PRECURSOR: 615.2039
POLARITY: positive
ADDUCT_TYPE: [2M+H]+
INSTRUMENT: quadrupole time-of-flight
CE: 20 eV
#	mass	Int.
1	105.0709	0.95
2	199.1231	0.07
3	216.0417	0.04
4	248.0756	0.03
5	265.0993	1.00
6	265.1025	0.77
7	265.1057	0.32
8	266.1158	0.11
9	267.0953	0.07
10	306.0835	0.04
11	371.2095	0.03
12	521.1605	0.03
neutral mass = 307.0991
formula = C14H17N3O3S
fragments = 265.0993 C13H17N2O2S+, 248.0756 C13H14NO2S+, 105.0709 C8H9+
smiles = Cc1ccc(CNS(=O)(=O)c2cc(C(N)=O)n(C)c2)cc1
